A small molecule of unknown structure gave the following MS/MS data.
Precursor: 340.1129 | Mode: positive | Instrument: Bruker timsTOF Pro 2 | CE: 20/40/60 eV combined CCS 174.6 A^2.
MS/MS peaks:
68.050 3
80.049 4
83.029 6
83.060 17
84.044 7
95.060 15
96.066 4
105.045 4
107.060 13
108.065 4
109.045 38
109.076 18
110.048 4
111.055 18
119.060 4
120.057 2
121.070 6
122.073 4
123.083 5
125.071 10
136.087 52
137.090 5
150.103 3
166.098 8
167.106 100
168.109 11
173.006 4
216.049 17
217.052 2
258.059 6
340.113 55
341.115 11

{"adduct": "[M+H]+", "neutral_mass": "339.1053", "precursor_ion": "C15H19FN3O3S+", "fragments": "136.087 C7H10N3+, 111.055 C5H7N2O+, 109.045 C7H6F+", "diagnostic_ions": "109.045 = fluorobenzyl", "formula": "C15H18FN3O3S", "rdbe": "8", "groups": "sulfonamide; benzene ring; morpholine; pyrazole; aryl fluoride", "smiles": "n1(C)cc(C2CN(S(=O)(=O)c3cccc(F)c3C)CCO2)cn1"}
